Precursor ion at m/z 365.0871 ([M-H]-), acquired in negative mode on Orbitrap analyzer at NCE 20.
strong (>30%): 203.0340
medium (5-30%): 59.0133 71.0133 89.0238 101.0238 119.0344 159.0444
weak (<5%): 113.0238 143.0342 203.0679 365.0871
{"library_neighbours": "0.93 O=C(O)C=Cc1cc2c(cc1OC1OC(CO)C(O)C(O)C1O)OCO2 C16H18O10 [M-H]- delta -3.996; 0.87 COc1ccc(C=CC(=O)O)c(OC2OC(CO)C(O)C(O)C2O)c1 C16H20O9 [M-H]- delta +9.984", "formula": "C17H18O9", "fragments": "203.0340 C11H7O4-, 159.0444 C10H7O2-, 89.0238 C3H5O3-", "smiles": "O(c1c(C=CC(=O)O)ccc2occc12)C1OC(CO)C(O)C(O)C1O", "name": "Isopsoralenoside"}
